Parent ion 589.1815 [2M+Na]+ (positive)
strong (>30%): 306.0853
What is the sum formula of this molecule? C15H13N3O3
Unsaturation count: 11
MS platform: Bruker timsTOF Pro 2
Which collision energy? 20 eV
Collision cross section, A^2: 226.1
